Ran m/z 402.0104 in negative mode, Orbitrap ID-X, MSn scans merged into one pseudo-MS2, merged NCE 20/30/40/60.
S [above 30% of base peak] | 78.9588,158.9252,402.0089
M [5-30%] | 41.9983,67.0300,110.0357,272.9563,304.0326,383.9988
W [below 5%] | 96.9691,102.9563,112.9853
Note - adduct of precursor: [M-H]-. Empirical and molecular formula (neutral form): C9H15N3O11P2. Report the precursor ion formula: C9H14N3O11P2-. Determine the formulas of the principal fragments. 383.9988 C9H12N3O10P2-, 304.0326 C9H11N3O7P-, 158.9252 HO6P2-, 110.0357 C4H4N3O-, 78.9588 O3P-. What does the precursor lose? H2O (water) to 383.9988, H3O4P (phosphoric acid) to 304.0326. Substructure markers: 78.9588 = metaphosphate, 41.9983 = cyanate. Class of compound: Pyrimidine ribonucleotides. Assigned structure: Nc1ccn(C2OC(COP(=O)(O)OP(=O)(O)O)C(O)C2O)c(=O)n1. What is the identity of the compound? Cytidine 5'-diphosphate. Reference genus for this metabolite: Homo.
